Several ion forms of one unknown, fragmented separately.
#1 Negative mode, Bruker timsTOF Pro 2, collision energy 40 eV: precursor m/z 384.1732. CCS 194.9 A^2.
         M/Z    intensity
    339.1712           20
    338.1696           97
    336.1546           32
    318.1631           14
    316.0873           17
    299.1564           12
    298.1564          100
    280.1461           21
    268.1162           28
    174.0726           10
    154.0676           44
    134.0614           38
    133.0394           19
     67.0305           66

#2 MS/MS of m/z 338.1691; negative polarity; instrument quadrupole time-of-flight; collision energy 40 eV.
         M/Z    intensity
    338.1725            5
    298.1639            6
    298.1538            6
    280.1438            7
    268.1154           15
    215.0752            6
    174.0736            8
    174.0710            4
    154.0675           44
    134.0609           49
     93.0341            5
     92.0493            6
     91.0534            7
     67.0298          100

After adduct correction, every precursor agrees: 339.1750 from 384.1732 as [M+HCOO]-; 339.1764 from 338.1691 as [M-H]-.
- What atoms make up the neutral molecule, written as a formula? C17H23F2N3O2
- Exercise: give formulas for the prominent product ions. from the [M-H]- precursor, 174.0736 C8H10F2NO-; 154.0675 C8H9FNO-; 134.0609 C8H8NO-; 92.0493 C6H6N-; 67.0298 C3H3N2-
- Report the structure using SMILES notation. O=C(NC1CC(Cn2ccnc2)CC1O)C1CC2(C1)CC(F)(F)C2
